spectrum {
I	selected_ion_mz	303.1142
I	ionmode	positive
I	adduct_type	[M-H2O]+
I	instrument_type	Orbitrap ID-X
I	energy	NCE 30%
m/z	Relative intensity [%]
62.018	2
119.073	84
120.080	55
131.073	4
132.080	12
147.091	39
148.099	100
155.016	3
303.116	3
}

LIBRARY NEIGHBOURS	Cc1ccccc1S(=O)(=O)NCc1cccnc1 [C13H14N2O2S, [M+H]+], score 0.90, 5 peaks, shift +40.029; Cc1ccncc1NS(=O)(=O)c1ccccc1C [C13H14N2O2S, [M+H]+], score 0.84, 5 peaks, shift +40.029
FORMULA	C14H19N5O2S
PRECURSOR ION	C14H17N5OS+
